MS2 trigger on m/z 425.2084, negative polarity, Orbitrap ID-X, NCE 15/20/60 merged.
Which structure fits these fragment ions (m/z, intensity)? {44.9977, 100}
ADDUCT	[M+HCOO]-
NEUTRAL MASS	380.2100
CANDIDATE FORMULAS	C14H30FN6O3P (+0.2 ppm), C23H28N2O3 (+0.5 ppm), C20H29FN2O4 (-2.5 ppm), C21H33O4P (-3.8 ppm); 25 CHNOPSFCl formulas within 5 ppm
FORMULA	C23H28N2O3
SMILES	CC(C)c1cccc(OC(C(=O)N2CCC(C(N)=O)CC2)c2ccccc2)c1
